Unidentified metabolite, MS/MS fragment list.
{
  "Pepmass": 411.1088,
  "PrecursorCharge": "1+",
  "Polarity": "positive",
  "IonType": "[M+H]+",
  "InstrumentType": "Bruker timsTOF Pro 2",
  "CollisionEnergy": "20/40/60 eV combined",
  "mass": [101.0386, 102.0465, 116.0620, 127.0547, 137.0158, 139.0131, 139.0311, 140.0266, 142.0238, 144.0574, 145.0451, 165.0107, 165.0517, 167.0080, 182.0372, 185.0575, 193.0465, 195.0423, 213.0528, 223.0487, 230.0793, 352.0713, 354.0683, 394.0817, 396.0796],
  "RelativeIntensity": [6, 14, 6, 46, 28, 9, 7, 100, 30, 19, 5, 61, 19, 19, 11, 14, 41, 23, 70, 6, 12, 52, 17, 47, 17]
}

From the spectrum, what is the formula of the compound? C20H18ClF3N2O2
What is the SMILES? NC(=O)CC(NC(=O)C1CC1c1ccc(C(F)(F)F)cc1)c1cccc(Cl)c1
So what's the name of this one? (3R)-3-(3-chlorophenyl)-3-({2-[4-(trifluoromethyl)phenyl]cyclopropyl}formamido)propanamide
